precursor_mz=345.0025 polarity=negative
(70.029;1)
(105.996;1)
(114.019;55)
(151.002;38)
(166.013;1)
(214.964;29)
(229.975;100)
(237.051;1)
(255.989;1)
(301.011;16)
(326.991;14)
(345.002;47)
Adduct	[M-H]-
Candidate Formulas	C17H12Cl2N2S (-0.1 ppm), C12H11FN2O5S2 (+1.3 ppm), C19H10Cl2F2 (-8.6 ppm), C7H15Cl2F2N2O5P (+9.8 ppm); 140 CHNOPSFCl formulas within 10 ppm
Formula	C12H11FN2O5S2
Precursor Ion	C12H10FN2O5S2-
Fragments	326.991 C12H8FN2O4S2-; 301.011 C11H10FN2O3S2-; 229.975 C8H5FNO2S2-; 214.964 C8H4FO2S2-; 151.002 C8H4FS-; 114.019 C4H4NO3-
Smiles	NC(=O)CC(NS(=O)(=O)c1cc2cc(F)ccc2s1)C(=O)O
Instrument	Bruker timsTOF Pro 2
Collision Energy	20 eV
Ccs	182.1
